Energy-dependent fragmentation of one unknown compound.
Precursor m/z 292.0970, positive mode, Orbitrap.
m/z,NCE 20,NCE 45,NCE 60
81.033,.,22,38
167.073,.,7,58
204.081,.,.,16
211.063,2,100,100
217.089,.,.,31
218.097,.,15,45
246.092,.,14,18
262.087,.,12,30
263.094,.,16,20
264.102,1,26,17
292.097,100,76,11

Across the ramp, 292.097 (C18H14NO3+) is the base peak at the low end and 211.063 (C13H9NO2+) at the high end.
What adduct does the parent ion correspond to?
[M+H]+
Write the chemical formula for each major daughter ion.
264.102 C17H14NO2+; 263.094 C17H13NO2+; 262.087 C17H12NO2+; 246.092 C17H12NO+; 218.097 C16H12N+; 217.089 C16H11N+; 211.063 C13H9NO2+; 204.081 C15H10N+
Composition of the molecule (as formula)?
C18H13NO3
Best-matching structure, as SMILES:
O=C(O)c1c2c(nc3ccccc13)C(=Cc1ccco1)CC2
